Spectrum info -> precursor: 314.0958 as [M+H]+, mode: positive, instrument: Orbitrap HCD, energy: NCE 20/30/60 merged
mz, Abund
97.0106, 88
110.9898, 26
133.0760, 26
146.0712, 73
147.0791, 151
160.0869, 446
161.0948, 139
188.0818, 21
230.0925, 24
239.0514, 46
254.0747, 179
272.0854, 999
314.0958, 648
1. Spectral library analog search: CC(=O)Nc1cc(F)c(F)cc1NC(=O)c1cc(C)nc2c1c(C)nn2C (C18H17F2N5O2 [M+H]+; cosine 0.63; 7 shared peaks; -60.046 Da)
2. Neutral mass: 313.0885
3. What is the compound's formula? C16H15N3O2S
4. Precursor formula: C16H16N3O2S+
5. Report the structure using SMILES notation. c1cccc2c1n(CC(=O)c1cccs1)c(=NC(C)=O)n2C
